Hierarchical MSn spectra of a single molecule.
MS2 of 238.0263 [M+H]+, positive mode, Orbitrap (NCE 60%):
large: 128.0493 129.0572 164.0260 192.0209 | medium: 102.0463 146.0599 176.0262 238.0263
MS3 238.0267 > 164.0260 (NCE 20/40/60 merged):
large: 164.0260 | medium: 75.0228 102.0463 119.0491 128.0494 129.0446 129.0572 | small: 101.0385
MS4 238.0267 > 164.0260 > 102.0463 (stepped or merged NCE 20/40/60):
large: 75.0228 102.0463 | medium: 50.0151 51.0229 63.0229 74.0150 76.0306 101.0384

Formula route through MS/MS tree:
C11H9ClNO3+ -(C2H2O3)-> C9H7ClN+
1. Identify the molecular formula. C11H8ClNO3
2. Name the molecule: 6-chloro-1-methyl-4-oxo-1,4-dihydroquinoline-3-carboxylic acid
3. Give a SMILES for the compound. Cn1cc(C(=O)O)c(=O)c2cc(Cl)ccc21
